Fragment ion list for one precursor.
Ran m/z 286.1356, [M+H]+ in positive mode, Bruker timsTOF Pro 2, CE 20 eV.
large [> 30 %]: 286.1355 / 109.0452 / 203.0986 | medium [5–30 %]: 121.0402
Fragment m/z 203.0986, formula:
C12H12FN2+
Based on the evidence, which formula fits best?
C16H16FN3O
SMILES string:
C=CCNC(=O)c1ccc(NCc2cccc(F)c2)nc1
